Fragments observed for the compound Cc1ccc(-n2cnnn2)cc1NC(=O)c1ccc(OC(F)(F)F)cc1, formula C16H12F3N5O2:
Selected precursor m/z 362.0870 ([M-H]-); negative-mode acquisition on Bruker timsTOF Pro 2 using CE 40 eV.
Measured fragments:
big peaks (over 30%): [84.9906 [CF3O-]; 172.0515]
mid-size peaks (5 to 30%): [145.0643; 158.0361; 334.0802]
small peaks (up to 5%): [118.0535; 129.0458; 144.0566 [C8H6N3-]; 233.0595; 247.0742; 248.0824; 318.0495; 319.0635]
Ion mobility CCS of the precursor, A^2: 180.5
